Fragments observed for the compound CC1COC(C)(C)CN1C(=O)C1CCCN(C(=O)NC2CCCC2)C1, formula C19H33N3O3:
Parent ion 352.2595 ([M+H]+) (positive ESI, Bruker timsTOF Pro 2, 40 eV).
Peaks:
MAJOR (>30%): [84.081 / 98.061 / 112.076 / 130.124 / 142.124 / 156.103 / 241.191 / 267.171]
